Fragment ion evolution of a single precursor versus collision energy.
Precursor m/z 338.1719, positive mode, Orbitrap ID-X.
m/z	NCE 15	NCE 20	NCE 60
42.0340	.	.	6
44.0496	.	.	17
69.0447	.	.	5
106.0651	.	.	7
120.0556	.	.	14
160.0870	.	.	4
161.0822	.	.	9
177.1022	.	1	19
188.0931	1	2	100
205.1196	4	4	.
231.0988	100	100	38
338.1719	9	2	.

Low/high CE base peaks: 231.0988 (C10H11N6O+) / 188.0931 (C9H10N5+).
1. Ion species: [M+H]+
2. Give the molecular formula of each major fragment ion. 231.0988 C10H11N6O+; 188.0931 C9H10N5+; 177.1022 C10H13N2O+; 120.0556 C6H6N3+; 44.0496 C2H6N+
3. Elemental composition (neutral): C17H19N7O
4. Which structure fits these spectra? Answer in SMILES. Cc1ccc(NC(=O)NCCNc2ccc(-n3cccn3)nn2)cc1
